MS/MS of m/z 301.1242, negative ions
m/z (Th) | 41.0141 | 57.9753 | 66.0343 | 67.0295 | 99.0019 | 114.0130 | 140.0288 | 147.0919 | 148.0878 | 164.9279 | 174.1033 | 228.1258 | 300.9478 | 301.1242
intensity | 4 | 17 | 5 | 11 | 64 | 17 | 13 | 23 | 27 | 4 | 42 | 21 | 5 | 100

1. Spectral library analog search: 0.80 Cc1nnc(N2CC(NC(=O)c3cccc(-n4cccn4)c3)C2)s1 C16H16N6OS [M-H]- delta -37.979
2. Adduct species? [M-H]-
3. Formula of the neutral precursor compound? C14H18N6S
4. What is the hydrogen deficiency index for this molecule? 9
5. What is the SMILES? Cc1cc(NC2CN(c3nnc(C)s3)C2)nc(C2CC2)n1
6. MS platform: Orbitrap ID-X
7. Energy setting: stepped or merged NCE 20/30/60
